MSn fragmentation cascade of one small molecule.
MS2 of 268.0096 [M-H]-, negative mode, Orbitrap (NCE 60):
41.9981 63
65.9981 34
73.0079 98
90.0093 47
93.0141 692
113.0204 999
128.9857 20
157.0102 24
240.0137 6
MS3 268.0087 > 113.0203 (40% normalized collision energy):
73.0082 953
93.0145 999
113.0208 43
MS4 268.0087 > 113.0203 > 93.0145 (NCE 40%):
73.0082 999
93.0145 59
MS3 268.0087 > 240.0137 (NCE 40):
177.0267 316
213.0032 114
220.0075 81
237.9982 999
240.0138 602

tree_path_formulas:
C11H5ClF2N3O- -(C5H2ClN3O)-> C6H3F2- -(FH)-> C6H2F-
C11H5ClF2N3O- -(CO)-> C10H5ClF2N3-
Formula	C11H6ClF2N3O
Smiles	O=C(Nc1cnc(Cl)nc1)c1ccc(F)c(F)c1
